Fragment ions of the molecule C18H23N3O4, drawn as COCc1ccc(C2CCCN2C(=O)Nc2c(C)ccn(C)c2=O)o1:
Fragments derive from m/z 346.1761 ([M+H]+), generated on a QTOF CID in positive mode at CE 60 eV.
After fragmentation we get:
77.0390:11 82.0656:11 91.0548:11 94.0657:10 105.0703:13 107.0498:15 109.0765:53 110.0606:10 124.0641:18 137.0717:53 139.0875:100 165.0669:69
